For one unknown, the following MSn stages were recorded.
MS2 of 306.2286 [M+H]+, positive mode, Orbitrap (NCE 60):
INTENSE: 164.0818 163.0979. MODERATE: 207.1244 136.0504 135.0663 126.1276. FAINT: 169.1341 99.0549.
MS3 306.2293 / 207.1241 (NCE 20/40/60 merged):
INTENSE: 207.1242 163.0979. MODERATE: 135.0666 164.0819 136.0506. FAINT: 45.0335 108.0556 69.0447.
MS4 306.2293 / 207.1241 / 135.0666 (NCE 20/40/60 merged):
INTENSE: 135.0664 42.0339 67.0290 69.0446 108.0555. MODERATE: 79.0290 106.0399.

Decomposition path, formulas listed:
C16H28N5O+, minus C6H13N gives C10H15N4O+, minus C4H8O gives C6H7N4+
{"formula": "C16H27N5O", "smiles": "Cc1nn2c(c1C(=O)NCCN1CCCC(C)C1)NCCC2"}
